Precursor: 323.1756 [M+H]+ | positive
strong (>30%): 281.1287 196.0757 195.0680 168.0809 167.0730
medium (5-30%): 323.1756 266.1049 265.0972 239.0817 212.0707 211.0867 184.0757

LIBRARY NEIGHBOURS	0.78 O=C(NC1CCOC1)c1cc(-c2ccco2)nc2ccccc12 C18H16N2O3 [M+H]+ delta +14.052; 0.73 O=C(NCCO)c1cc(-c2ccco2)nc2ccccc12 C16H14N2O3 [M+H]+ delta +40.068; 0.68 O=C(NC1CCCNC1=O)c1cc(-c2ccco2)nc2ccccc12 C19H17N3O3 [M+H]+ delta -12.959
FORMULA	C20H22N2O2
FRAGMENTS	281.1287 C17H17N2O2+, 266.1049 C16H14N2O2+, 265.0972 C16H13N2O2+, 239.0817 C14H11N2O2+, 196.0757 C13H10NO+, 195.0680 C13H9NO+, 168.0809 C12H10N+, 167.0730 C12H9N+
NEUTRAL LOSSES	C3H6 (propene) to 281.1287
RDBE	11
SMILES	CCCCCCNC(=O)c1cc(-c2ccco2)nc2ccccc12
INSTRUMENT	Orbitrap ID-X
COLLISION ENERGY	NCE 60
